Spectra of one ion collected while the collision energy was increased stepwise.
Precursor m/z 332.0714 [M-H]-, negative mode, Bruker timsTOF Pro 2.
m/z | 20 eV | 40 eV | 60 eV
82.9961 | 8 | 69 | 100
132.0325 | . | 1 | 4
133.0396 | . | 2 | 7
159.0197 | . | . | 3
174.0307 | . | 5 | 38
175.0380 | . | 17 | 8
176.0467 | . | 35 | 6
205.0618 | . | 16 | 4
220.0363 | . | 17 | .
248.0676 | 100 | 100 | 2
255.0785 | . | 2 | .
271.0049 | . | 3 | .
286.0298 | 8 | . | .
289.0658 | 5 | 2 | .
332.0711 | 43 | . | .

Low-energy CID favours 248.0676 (C11H10N3O4-), whereas high-energy CID favours 82.9961 (C4H3S-).
Fragments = 248.0676 C11H10N3O4-; 220.0363 C9H6N3O4-; 205.0618 C10H9N2O3-; 176.0467 C8H6N3O2-; 174.0307 C8H4N3O2-; 82.9961 C4H3S-
Formula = C15H15N3O4S
Name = ethyl 7-methyl-2,4-dioxo-5-(thiophen-2-yl)-1H,2H,3H,4H,5H,8H-pyrido[2,3-d]pyrimidine-6-carboxylate
Smiles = c1(=O)[nH]c2c(c(=O)[nH]1)C(c1cccs1)C(C(=O)OCC)=C(C)N2
